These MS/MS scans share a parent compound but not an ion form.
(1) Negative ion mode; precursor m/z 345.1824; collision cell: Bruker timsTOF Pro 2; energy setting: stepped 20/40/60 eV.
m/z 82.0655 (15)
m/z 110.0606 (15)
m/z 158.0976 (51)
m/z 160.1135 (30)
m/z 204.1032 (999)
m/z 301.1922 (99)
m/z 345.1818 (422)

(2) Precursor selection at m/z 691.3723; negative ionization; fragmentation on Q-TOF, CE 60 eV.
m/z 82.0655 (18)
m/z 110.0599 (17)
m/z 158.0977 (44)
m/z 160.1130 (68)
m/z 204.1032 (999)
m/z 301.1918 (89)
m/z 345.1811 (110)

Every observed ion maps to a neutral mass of 346.1897 from 345.1824 as [M-H]-, 346.1898 from 691.3723 as [2M-H]-.
Question: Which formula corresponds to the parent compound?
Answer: C19H26N2O4
Question: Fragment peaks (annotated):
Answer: from the [2M-H]- precursor, 345.1811 C19H25N2O4-; 301.1918 C18H25N2O2-; 204.1032 C12H14NO2-; 160.1130 C11H14N-; 158.0977 C11H12N-
Question: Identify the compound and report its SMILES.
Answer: O=C(O)c1ccccc1C1CCN(C(=O)NCCC2CCOC2)CC1
Question: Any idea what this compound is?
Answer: 2-(1-{[2-(oxolan-3-yl)ethyl]carbamoyl}piperidin-4-yl)benzoic acid
